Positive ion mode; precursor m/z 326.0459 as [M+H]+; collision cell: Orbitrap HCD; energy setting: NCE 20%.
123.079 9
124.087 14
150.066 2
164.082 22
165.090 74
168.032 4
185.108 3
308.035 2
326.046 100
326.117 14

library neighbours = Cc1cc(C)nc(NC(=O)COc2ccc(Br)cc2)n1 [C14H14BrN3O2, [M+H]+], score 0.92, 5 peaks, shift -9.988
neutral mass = 325.0385
formula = C14H13Cl2N3O2
fragments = 165.090 C8H11N3O+; 164.082 C8H10N3O+; 124.087 C6H10N3+; 123.079 C6H9N3+
smiles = Cc1cc(C)nc(NC(=O)COc2ccc(Cl)cc2Cl)n1
